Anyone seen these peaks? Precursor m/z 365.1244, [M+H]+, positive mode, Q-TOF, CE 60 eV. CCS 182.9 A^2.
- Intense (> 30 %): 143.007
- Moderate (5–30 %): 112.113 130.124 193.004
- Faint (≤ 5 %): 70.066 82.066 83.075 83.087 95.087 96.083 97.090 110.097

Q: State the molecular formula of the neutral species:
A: C16H20ClF3N2O2
Q: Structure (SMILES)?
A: CC1CN(C(=O)NC(c2ccc(Cl)cc2)C(F)(F)F)CC1(C)CO
